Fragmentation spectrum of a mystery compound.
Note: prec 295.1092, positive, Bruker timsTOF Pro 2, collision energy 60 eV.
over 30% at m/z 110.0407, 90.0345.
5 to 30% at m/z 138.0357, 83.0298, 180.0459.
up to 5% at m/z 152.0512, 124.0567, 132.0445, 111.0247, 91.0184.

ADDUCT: [M+H]+
FORMULA: C14H15FN2O4
SMILES: CC(=O)Nc1cc(C(=O)NCC2(C(=O)O)CC2)ccc1F
NAME: 1-{[(3-acetamido-4-fluorophenyl)formamido]methyl}cyclopropane-1-carboxylic acid
